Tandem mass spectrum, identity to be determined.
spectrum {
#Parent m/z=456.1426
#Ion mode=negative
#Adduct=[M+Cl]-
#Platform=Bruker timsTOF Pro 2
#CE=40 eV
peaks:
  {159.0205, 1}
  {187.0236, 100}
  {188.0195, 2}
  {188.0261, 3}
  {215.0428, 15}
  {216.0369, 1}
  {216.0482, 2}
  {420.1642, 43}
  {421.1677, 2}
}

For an [M+Cl]- ion, the uncharged species has mass 456.1426 - 34.9694 = 421.1732 Da.
Formula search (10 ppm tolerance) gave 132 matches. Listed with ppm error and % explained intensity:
C22H26ClF2N3O -0.1 ppm, 99%
C21H26F2N3O2P +0.3 ppm, 99%
C20H22F3N5O2 +1.5 ppm, 99%
Equal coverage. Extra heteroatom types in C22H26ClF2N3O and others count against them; C20H22F3N5O2 stands (+1.5 ppm, RDBE 11).
Consistent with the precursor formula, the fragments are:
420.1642 C20H21F3N5O2-, loss of hydrogen chloride (ClH)
187.0236 C6H2F3N4-, loss of C14H20ClNO2
These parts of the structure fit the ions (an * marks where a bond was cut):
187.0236 *c1ccc2nnc(C(F)(F)F)n2n1
Answer: C20H22F3N5O2, O1CCC(CNc2ccc3nnc(C(F)(F)F)n3n2)(c2ccc(OCC)cc2)CC1
